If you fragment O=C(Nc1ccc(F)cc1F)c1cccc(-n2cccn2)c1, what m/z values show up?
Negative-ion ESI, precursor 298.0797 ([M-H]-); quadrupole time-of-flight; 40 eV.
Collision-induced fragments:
strong (>30%): 258.0679 [C16H8N3O-] 251.0634 207.0567 136.0202 [C7H3FNO-]
medium (5-30%): 278.0746 [C16H9FN3O-] 252.0615 237.0476 227.0626 211.0445 [C13H6FNO-] 203.0612 141.0453 [C9H5N2-] 89.0039
CCS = 167.5
